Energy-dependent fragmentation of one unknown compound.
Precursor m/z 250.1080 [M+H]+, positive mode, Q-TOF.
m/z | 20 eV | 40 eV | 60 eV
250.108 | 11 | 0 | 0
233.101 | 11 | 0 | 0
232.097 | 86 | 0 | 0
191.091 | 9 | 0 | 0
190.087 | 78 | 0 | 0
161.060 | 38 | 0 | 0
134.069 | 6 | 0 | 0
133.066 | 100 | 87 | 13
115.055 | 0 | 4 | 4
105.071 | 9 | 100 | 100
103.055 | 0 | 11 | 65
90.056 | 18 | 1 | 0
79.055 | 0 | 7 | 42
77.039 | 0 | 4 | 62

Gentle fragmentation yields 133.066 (C9H9O+) as the main ion, while stronger fragmentation makes 105.071 (C8H9+) the main ion.
Fragments: 232.097 C13H14NO3+; 190.087 C11H12NO2+; 161.060 C10H9O2+; 133.066 C9H9O+; 105.071 C8H9+; 103.055 C8H7+; 90.056 C3H8NO2+; 79.055 C6H7+
Formula: C13H15NO4
Smiles: O=C(O)CCNC(=O)C1COc2ccccc2C1
Name: 3-[(3,4-dihydro-2H-1-benzopyran-3-yl)formamido]propanoic acid
